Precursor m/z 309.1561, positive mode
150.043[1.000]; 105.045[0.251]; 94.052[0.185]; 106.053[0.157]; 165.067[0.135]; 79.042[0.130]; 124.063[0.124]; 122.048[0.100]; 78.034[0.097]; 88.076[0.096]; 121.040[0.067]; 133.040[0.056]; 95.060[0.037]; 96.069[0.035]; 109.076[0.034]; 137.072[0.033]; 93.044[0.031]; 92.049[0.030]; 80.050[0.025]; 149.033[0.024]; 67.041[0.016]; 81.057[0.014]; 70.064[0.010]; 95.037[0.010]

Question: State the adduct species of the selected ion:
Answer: [M+H]+
Question: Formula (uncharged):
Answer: C14H20N4O4
Question: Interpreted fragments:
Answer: 150.043 C7H6N2O2+, 105.045 C6H5N2+, 94.052 C5H6N2+
Question: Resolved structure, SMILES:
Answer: COc1ncc(C)cc1NC(=O)NCC(=O)N1CCOCC1
Question: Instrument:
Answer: Bruker timsTOF Pro 2
Question: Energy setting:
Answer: 60 eV
Question: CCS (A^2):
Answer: 179.4
